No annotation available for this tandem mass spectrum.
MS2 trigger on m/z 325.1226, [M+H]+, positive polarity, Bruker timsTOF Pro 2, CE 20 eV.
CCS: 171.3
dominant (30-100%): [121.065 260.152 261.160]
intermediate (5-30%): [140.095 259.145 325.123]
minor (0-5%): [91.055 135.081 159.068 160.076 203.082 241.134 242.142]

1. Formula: C15H20N2O4S
2. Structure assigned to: 2-tert-butyl-5-{[(3-methoxyphenyl)methanesulfonyl]methyl}-1,3,4-oxadiazole
3. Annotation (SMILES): c1ccc(OC)cc1CS(=O)(=O)Cc1nnc(C(C)(C)C)o1
